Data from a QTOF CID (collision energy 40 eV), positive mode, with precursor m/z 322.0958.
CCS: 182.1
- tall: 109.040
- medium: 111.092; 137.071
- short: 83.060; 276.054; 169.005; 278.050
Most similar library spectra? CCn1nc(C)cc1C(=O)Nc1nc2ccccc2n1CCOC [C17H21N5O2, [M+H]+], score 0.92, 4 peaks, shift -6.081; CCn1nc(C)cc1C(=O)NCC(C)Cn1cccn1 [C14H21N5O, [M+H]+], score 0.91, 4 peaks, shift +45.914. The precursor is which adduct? [M+H]+. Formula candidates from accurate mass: C14H8FN9 (-0.5 ppm), C15H16ClN3O3 (+1.6 ppm), C7H21Cl2N7OS (-6.3 ppm), C7H21FN5O2PS2 (+8.4 ppm); 68 CHNOPSFCl formulas within 10 ppm. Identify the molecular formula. C15H16ClN3O3. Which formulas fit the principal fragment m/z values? 137.071 C7H9N2O+, 111.092 C6H11N2+, 109.040 C5H5N2O+, 83.060 C4H7N2+. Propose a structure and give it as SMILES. CCn1nc(C)cc1C(=O)Nc1cc(Cl)cc(C(=O)OC)c1.
